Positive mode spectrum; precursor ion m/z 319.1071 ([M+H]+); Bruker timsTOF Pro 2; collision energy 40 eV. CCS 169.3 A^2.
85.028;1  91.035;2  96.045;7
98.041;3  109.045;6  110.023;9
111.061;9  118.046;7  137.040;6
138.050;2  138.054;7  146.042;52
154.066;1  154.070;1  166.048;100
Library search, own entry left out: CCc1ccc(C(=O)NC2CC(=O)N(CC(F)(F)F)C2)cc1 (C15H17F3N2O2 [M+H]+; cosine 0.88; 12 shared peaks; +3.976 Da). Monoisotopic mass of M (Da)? 318.0991. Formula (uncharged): C14H14F4N2O2. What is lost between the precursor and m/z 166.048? C8H8FNO. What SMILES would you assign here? Cc1ccc(F)cc1C(=O)NC1CC(=O)N(CC(F)(F)F)C1.
